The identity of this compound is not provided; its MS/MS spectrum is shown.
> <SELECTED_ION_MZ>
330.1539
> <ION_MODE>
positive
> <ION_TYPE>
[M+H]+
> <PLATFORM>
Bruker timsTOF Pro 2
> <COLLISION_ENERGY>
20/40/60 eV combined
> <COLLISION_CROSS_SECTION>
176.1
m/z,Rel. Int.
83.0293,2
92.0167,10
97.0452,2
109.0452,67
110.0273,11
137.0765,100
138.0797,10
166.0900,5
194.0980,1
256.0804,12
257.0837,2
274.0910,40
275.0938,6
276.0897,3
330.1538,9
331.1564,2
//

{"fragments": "274.0910 C12H17FNO3S+, 256.0804 C12H15FNO2S+, 166.0900 C6H16NO2S+, 137.0765 C9H10F+, 110.0273 C2H8NO2S+, 109.0452 C7H6F+, 92.0167 C2H6NOS+", "diagnostic_ions": "109.0452 = fluorobenzyl", "formula": "C16H24FNO3S", "rdbe": "5", "name": "2-(4-fluorophenyl)-2-methyl-N-[2-(2-methylpropane-2-sulfonyl)ethyl]propanamide", "smiles": "CC(C)(C(=O)NCCS(=O)(=O)C(C)(C)C)c1ccc(F)cc1"}
